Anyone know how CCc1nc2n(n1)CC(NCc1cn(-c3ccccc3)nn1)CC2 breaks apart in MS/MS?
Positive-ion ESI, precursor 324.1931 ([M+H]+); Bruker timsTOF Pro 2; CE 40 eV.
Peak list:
150.103 100 (C8H12N3+)
130.065 17
148.087 15 (C8H10N3+)
203.129 10 (C11H15N4+)
68.050 8 (C4H6N+)
83.060 8
160.088 8 (C9H10N3+)
177.115 7 (C9H13N4+)
106.065 7
120.082 6
124.087 5 (C6H10N3+)
94.065 5
95.060 5 (C5H7N2+)
104.049 4
185.107 4
145.076 4
Ion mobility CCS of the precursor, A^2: 174.1
